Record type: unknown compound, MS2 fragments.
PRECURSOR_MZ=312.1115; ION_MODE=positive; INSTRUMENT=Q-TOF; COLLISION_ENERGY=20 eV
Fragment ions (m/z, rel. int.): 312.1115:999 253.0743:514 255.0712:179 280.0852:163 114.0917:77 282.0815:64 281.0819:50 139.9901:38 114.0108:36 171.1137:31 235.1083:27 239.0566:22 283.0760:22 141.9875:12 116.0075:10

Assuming [M+H]+, subtracting the adduct gives 312.1115 - 1.0073 = 311.1042 Da for the neutral.
Accurate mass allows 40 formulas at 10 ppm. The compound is C14H18ClN3O3 (+1.8 ppm, 7 rings plus double bonds).
Assigned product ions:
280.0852 C13H15ClN3O2+, loss of methanol (CH4O)
253.0743 C12H14ClN2O2+, loss of C2H5NO
171.1137 C8H15N2O2+, loss of C6H4ClNO
139.9901 C6H3ClNO+, loss of C8H16N2O2
114.0917 C6H12NO+, loss of C8H7ClN2O2
114.0108 C5H5ClN+, loss of C9H14N2O3
Annotation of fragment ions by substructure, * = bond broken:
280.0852 *CC1(C(=O)NC)CCCN1C(=O)c1ccncc1Cl
253.0743 *C1(COC)CCCN1C(=O)c1ccncc1Cl
171.1137 *N1CCCC1(COC)C(=O)NC
139.9901 *C(=O)c1ccncc1Cl
The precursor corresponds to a C14H18ClN3O3 species with structure CNC(=O)C1(COC)CCCN1C(=O)c1ccncc1Cl.
Why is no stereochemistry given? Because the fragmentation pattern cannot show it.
